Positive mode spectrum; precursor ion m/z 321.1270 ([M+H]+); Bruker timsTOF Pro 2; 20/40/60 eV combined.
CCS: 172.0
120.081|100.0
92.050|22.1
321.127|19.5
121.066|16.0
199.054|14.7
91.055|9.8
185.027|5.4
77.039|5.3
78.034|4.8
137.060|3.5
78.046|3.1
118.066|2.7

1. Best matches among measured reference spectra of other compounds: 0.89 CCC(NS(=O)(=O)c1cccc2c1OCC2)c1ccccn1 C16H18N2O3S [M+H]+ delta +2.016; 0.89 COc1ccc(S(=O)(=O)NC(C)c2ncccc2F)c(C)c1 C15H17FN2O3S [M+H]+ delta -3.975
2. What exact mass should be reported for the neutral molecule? 320.1195
3. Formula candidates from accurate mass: C16H20N2O3S (+0.8 ppm), C9H17FN8O2S (+5.6 ppm), C17H21O4P (+6.2 ppm); 55 CHNOPSFCl formulas within 10 ppm
4. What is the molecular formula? C16H20N2O3S
5. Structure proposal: CCC(NS(=O)(=O)c1ccc(OC)cc1C)c1ccccn1
6. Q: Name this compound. 4-methoxy-2-methyl-N-[(1R)-1-(pyridin-2-yl)propyl]benzene-1-sulfonamide
